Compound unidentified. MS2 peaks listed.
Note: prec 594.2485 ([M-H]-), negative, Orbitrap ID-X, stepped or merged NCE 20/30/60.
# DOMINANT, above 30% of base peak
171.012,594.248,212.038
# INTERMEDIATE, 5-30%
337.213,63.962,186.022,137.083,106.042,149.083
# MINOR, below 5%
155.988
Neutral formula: C29H37N7O5S. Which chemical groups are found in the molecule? carboxylic acid, methoxy, aniline nitrogen, sulfonamide, benzene ring, pyridine, piperidine. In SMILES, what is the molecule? COc1ccc(S(=O)(=O)NC(CNc2nc(C)nc(N3CCC(c4ccc5c(n4)NCCC5)CC3)c2C)C(=O)O)cc1.
